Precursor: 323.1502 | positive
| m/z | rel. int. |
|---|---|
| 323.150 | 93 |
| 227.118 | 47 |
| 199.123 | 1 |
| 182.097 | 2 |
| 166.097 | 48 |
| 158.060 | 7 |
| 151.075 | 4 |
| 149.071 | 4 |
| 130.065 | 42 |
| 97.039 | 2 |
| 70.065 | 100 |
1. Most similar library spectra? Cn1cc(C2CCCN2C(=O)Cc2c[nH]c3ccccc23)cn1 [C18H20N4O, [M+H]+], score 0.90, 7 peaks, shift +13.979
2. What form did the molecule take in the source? [M+H]+
3. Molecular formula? C18H18N4O2
4. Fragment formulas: 227.118 C14H15N2O+; 166.097 C8H12N3O+; 158.060 C10H8NO+; 149.071 C8H9N2O+; 130.065 C9H8N+; 70.065 C4H8N+
5. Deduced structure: O=C(Cc1c[nH]c2ccccc12)N1CCC(Oc2cnccn2)C1
6. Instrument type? Orbitrap ID-X
7. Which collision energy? NCE 20
